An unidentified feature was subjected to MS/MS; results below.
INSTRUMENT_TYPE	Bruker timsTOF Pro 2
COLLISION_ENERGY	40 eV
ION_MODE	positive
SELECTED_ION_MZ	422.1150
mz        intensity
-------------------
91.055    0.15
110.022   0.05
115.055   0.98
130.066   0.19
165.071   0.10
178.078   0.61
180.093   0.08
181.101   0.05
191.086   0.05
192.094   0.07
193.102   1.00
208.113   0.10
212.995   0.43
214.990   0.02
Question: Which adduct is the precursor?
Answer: [M+H]+
Question: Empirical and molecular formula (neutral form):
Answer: C20H18F3N3O2S
Question: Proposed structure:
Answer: O=S(=O)(c1cnn(CC(F)(F)F)c1)N1Cc2ccccc2C(c2ccccc2)C1
Question: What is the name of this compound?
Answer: 4-phenyl-2-{[1-(2,2,2-trifluoroethyl)-1H-pyrazol-4-yl]sulfonyl}-1,2,3,4-tetrahydroisoquinoline
